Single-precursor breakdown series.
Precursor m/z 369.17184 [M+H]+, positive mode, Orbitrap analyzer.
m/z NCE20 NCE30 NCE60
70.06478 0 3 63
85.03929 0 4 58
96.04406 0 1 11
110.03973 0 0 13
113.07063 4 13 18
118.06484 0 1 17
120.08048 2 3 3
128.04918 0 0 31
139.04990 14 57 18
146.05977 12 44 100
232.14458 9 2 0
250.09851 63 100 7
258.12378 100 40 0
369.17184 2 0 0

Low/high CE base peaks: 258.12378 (C14H16N3O2+) / 146.05977 (C9H8NO+).
Fragment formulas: 258.12378 C14H16N3O2+; 250.09851 C12H13FN3O2+; 146.05977 C9H8NO+; 139.04990 C6H7N2O2+; 128.04918 C9H6N+; 118.06484 C8H8N+; 113.07063 C5H9N2O+; 110.03973 C6H5FN+. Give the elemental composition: C20H21FN4O2. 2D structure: O=C(Nc1ccc(F)cc1)NC1CCN(C(=O)N2CCc3ccccc32)C1.
